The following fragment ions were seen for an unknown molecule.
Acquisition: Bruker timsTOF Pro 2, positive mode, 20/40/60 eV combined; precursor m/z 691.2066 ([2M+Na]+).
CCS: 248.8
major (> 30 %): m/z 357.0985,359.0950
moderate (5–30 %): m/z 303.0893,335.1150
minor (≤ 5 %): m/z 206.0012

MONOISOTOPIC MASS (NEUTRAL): 334.1084. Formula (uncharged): C17H19ClN2O3. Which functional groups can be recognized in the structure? amide, methoxy, benzene ring, aryl chloride. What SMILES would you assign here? COC1CCCC1CNC(=O)c1ncoc1-c1ccccc1Cl.
